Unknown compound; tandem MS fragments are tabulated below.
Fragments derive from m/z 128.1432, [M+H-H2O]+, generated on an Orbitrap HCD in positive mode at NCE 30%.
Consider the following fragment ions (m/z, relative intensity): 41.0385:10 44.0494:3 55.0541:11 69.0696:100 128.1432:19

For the [M+H-H2O]+ case the neutral comes to 128.1432 + 17.0033 = 145.1465 Da.
The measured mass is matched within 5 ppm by C8H19NO alone (-1.2 ppm, RDBE 0).
Fragment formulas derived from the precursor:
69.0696 C5H9+, loss of C3H9N
55.0541 C4H7+, loss of C4H11N
44.0494 C2H6N+, loss of C6H12
41.0385 C3H5+, loss of C5H13N
Answer: C8H19NO, CC(N)CCCC(C)(C)O
Heads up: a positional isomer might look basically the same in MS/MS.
